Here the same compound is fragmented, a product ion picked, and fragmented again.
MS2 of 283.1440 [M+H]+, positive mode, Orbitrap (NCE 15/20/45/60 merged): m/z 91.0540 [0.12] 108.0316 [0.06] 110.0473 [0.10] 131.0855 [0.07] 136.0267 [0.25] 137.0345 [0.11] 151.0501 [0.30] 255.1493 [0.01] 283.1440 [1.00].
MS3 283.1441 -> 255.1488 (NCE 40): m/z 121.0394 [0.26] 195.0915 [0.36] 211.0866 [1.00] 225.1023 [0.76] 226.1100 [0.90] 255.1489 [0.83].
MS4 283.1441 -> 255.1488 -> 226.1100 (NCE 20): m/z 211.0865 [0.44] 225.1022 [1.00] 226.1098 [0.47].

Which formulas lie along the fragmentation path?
C17H19N2O2+ -(CO)-> C16H19N2O+ -(C2H5)-> C14H14N2O+
1. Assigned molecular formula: C17H18N2O2
2. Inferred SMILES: C1CC1C(C(=O)Nc1ccc(OC)nc1)c1ccccc1
